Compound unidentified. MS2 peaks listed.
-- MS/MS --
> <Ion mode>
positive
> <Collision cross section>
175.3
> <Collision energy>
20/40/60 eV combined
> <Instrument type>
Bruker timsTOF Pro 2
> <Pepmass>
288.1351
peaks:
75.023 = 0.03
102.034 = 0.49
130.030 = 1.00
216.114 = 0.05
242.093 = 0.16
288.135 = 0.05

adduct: [M+H]+
precursor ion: C15H18N3O3+
formula: C15H17N3O3
smiles: CCOC(=O)N1CCN(C(=O)c2cccc(C#N)c2)CC1
